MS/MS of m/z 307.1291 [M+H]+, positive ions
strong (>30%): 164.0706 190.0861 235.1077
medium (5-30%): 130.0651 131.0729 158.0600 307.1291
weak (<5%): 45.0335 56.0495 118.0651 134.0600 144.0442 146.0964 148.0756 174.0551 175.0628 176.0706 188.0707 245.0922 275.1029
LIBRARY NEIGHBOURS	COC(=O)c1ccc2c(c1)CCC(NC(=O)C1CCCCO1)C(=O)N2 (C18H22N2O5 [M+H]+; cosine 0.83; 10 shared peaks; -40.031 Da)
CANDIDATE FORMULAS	C15H24ClFOS (-0.7 ppm), C15H18N2O5 (+0.8 ppm), C18H17F3O (-4.3 ppm); 21 CHNOPSFCl formulas within 5 ppm
FORMULA	C15H18N2O5
FRAGMENTS	235.1077 C12H15N2O3+, 190.0861 C11H12NO2+, 164.0706 C9H10NO2+
SMILES	COC(=O)c1ccc2c(c1)CCC(NC(=O)C(C)O)C(=O)N2
INSTRUMENT	Orbitrap ID-X
COLLISION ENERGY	stepped or merged NCE 15/20/60
